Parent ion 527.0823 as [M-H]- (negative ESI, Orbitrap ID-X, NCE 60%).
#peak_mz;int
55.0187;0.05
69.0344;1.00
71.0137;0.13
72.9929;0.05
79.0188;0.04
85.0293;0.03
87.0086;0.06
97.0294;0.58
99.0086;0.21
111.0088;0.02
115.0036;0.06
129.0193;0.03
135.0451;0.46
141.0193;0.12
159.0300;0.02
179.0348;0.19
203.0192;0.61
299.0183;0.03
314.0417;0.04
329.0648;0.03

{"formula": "C25H20O13", "class": "Tetracarboxylic acids and derivatives", "smiles": "O=C(C=Cc1ccc(O)c(O)c1)OC1C=C(C(=O)O)OC(C(=O)O)C1OC(=O)C=Cc1ccc(O)c(O)c1", "name": "(2S,3R,4R)-3,4-bis[[(E)-3-(3,4-dihydroxyphenyl)prop-2-enoyl]oxy]-3,4-dihydro-2H-pyran-2,6-dicarboxylic acid", "reported_from": "Ipomoea batatas"}
